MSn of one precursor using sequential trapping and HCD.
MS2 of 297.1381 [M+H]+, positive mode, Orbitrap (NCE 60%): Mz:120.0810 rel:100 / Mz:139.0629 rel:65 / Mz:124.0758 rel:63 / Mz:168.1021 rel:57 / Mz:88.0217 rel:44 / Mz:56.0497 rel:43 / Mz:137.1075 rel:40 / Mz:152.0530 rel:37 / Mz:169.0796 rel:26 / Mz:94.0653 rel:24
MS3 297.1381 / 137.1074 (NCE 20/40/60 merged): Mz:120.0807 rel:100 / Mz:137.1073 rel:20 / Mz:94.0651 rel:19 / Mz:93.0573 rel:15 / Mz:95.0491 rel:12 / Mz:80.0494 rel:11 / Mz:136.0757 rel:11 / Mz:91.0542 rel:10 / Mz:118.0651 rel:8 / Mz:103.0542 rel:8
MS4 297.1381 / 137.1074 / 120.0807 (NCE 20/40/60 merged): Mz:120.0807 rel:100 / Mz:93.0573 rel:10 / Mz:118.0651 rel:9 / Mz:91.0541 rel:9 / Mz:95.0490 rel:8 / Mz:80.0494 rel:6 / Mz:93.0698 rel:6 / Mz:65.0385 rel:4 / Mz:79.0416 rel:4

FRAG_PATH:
C13H21N4O2S+, minus C5H8N2O2S gives C8H13N2+, minus H3N gives C8H10N+
What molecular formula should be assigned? C13H20N4O2S
Report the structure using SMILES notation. C1CC2(CCN1c1nc(CC)ns1)CC(O)CNC2=O
